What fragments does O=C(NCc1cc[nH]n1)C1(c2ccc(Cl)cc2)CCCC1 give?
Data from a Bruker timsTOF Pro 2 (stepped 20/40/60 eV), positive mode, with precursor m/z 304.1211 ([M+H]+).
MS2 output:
(81.045, 10); (89.039, 4); (98.072, 3); (125.016, 100); (179.063, 67); (304.121, 11)
